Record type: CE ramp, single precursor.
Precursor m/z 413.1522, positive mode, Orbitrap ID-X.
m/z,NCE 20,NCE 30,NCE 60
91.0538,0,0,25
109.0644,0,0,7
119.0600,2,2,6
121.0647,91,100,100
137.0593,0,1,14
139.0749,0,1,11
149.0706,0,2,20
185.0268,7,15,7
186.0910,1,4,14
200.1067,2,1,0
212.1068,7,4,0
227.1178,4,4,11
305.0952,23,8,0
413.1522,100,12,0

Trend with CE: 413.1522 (C22H25N2O4S+) dominant early, 121.0647 (C8H9O+) dominant late.
What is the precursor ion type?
[M+H]+
Formula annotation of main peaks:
305.0952 C15H17N2O3S+, 227.1178 C14H15N2O+, 186.0910 C12H12NO+, 185.0268 C8H9O3S+, 121.0647 C8H9O+, 91.0538 C7H7+
What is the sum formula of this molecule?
C22H24N2O4S
Can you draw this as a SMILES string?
COc1ccc(C2c3cccn3CCN2S(=O)(=O)c2ccc(OC)c(C)c2)cc1
